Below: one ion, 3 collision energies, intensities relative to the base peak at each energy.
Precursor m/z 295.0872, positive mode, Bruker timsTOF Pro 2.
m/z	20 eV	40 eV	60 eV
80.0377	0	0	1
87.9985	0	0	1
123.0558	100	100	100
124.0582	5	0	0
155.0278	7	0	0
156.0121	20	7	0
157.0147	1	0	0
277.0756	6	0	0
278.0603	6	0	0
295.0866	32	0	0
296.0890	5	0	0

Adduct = [M+H]+
Fragments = 156.0121 C6H6NO2S+; 123.0558 C6H7N2O+
Formula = C12H14N4O3S
Smiles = Cc1nc(CNC(=O)c2cc(C)n(C)n2)sc1C(=O)O
